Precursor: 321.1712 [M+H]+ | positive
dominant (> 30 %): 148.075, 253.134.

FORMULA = C19H20N4O
PRECURSOR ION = C19H21N4O+
SMILES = CN(C)c1ccc(C(=O)Nc2ccc(Cn3ccnc3)cc2)cc1
INSTRUMENT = Orbitrap ID-X
COLLISION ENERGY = NCE 15%
